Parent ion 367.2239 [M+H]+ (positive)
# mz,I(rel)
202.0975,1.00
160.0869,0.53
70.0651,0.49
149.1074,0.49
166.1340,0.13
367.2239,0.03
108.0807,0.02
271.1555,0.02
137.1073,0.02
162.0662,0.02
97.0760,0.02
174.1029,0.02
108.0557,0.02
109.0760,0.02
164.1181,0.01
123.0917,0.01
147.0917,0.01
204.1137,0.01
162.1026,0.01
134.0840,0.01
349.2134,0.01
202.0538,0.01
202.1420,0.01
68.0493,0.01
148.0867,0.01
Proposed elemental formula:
C20H26N6O
Product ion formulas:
202.0975 C11H12N3O+; 160.0869 C9H10N3+; 70.0651 C4H8N+
Key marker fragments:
70.0651 = pyrrolinium (proline/pyrrolidine immonium)
Molecular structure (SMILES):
Cc1nc2ccnn2c(C)c1CCC(=O)N1CCCC1c1c(C)n[nH]c1C
Instrument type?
Orbitrap ID-X
Collision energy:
NCE 45%
